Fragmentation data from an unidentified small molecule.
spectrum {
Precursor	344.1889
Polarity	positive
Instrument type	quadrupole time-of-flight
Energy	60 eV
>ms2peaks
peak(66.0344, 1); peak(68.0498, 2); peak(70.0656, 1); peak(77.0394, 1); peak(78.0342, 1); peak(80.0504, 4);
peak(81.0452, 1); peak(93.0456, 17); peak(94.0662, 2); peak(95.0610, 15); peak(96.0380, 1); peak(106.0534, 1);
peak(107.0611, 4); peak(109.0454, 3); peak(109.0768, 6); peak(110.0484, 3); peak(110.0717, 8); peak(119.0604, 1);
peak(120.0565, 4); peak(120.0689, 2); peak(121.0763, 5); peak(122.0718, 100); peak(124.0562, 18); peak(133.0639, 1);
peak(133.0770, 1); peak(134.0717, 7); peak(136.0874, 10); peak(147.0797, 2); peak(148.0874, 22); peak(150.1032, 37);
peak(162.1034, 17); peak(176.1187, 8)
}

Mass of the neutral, [M+H]+ basis: 344.1889 - 1.0073 = 343.1816 Da
36 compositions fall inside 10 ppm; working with C18H22FN5O (+2.3 ppm; RDBE 10).
Explaining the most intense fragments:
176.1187 C10H14N3+, loss of C8H9FN2O
148.0874 C8H10N3+, loss of C10H13FN2O
136.0874 C7H10N3+, loss of C11H13FN2O
134.0717 C7H8N3+, loss of C11H15FN2O
124.0562 C7H7FN+, loss of C11H16N4O
122.0718 C6H8N3+, loss of C12H15FN2O
121.0763 C7H9N2+, loss of C11H14FN3O
110.0717 C5H8N3+, loss of C13H15FN2O
109.0454 C7H6F+, loss of C11H17N5O; fluorobenzyl
Hence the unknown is Cc1ccc(N2CCCN(CC(=O)Nc3cccc(F)c3)CC2)nn1, corresponding to C18H22FN5O.
